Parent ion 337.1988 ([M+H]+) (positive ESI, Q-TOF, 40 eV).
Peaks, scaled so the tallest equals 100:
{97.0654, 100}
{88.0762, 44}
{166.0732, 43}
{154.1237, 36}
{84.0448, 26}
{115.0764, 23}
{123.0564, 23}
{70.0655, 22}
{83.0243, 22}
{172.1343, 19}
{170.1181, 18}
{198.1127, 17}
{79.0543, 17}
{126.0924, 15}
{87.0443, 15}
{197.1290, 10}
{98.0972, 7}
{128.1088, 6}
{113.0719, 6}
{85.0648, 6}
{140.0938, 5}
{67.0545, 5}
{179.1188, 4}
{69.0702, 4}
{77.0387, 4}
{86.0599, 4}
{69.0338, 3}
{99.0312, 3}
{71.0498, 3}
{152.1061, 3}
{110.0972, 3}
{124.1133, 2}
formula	C15H24N6O3
smiles	CC1CN(C(=O)NCc2nnnn2C2CC2)CC2(CCCOC2)O1
